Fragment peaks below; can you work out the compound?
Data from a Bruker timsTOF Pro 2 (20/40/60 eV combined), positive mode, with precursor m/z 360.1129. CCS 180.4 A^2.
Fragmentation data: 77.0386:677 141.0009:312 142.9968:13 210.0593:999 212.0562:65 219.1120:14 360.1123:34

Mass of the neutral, [M+H]+ basis: 360.1129 - 1.0073 = 359.1056 Da
Taking C16H17N5O3S from the 91 candidates at 10 ppm (+1.2 ppm error, RDBE 11).
Working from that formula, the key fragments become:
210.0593 C10H12NO2S+, loss of C6H6N4O
141.0009 C6H5O2S+, loss of C10H13N5O
77.0386 C6H5+, loss of C10H13N5O3S; phenyl
Candidate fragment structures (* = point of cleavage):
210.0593 *C1CCCN1S(=O)(=O)c1ccccc1
141.0009 *S(=O)(=O)c1ccccc1
77.0386 *c1ccccc1
The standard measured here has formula C16H17N5O3S and structure Cc1cc(-c2noc(C3CCCN3S(=O)(=O)c3ccccc3)n2)n[nH]1.
